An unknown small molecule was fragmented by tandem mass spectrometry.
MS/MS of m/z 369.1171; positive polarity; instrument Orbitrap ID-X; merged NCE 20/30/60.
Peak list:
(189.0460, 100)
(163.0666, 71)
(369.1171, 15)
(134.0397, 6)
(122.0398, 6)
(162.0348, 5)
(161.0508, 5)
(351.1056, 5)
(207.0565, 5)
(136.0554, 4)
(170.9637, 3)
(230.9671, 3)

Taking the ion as [M+H]+, the neutral mass is 369.1171 - 1.0073 = 368.1098 Da.
Accurate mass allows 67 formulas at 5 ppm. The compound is C19H14F2N4O2 (+3.6 ppm, 14 rings plus double bonds).
Key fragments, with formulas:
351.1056 C19H13F2N4O+, loss of water (H2O)
189.0460 C10H6FN2O+, loss of C9H9FN2O
163.0666 C9H8FN2+, loss of C10H7FN2O2
162.0348 C9H5FNO+, loss of C10H10FN3O
161.0508 C9H6FN2+, loss of C10H9FN2O2
134.0397 C8H5FN+, loss of C11H10FN3O2
122.0398 C7H5FN+, loss of C12H10FN3O2
Rough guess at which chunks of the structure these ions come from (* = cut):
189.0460 *C(=O)c1cnn(-c2ccccc2F)c1
163.0666 *c1cnn(-c2ccccc2F)c1
162.0348 *c1ccc(F)c(NC(=O)C=C)c1
161.0508 *c1cnn(-c2ccccc2F)c1
ID: c1(F)ccccc1-n1cc(C(=O)Nc2ccc(F)c(NC(=O)C=C)c2)cn1  FORMULA: C19H14F2N4O2
